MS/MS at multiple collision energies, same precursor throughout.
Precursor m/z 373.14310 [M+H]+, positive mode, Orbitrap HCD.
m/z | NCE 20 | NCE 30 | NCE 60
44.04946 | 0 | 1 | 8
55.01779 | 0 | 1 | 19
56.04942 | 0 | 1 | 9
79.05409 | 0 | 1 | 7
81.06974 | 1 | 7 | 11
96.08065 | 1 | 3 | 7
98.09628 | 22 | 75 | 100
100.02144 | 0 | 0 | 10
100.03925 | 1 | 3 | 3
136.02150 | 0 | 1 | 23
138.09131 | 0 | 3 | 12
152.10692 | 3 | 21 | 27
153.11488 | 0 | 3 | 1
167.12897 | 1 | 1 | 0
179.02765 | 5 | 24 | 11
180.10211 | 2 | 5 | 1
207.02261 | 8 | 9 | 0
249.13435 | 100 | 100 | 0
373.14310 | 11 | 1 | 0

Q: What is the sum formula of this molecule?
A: C17H20N6O2S
Q: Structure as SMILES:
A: O=C(CCc1nc(-c2cccs2)no1)N1CCC(Cn2ccnn2)CC1
